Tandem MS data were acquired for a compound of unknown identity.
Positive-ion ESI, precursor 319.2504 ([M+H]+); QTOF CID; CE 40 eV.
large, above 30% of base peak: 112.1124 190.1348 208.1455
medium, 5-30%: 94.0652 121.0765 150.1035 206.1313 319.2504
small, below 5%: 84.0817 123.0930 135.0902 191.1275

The [M+H]+ assignment implies a neutral mass of 319.2504 - 1.0073 = 318.2431 Da.
My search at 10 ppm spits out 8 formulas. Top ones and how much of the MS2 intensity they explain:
C16H35N2O2P -1.5 ppm, 92%
C17H35ClN2O -2.1 ppm, 91%
C18H30N4O +3.7 ppm, 98%
C18H30N4O (+3.7 ppm, RDBE 6) gives the best fit to the product ions.
Assign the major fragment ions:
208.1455 C11H18N3O+, loss of C7H13N
190.1348 C11H16N3+, loss of C7H15NO
150.1035 C8H12N3+, loss of C10H19NO
121.0765 C7H9N2+, loss of C11H22N2O
112.1124 C7H14N+, loss of C11H17N3O
Formula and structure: C18H30N4O; CCc1nc(C)cc(N2CCC(OCCN3CCCCC3)C2)n1
